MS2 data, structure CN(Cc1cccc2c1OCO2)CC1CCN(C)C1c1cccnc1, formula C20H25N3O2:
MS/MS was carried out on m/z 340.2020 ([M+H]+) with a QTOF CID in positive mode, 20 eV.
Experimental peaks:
178.087 (100, C10H12NO2+), 340.202 (44, C20H26N3O2+), 135.044 (30, C8H7O2+), 175.123 (14, C11H15N2+)
CCS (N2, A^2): 175.8
